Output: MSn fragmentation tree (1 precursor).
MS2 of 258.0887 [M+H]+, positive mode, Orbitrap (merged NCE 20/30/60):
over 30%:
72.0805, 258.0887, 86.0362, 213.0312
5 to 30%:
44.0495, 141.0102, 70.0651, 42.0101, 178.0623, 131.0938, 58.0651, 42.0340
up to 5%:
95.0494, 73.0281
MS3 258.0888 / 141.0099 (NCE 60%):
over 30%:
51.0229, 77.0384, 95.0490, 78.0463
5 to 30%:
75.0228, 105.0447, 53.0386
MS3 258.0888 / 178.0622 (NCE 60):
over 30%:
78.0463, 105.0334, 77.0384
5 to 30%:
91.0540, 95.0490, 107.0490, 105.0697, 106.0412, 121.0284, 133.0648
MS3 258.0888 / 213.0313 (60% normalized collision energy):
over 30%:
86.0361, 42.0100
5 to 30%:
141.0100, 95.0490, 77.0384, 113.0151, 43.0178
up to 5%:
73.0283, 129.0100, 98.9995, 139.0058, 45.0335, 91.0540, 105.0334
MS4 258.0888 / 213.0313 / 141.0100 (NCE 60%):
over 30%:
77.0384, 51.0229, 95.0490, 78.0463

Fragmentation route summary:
C12H17ClNO3+, minus C5H11NO2 gives C7H6ClO+
C12H17ClNO3+, minus C2H7N gives C10H10ClO3+, minus C3H4O2 gives C7H6ClO+
Question: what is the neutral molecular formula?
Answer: C12H16ClNO3
Question: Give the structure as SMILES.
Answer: CN(C)CCOC(=O)COc1ccc(Cl)cc1
Question: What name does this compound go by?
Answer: meclofenoxate
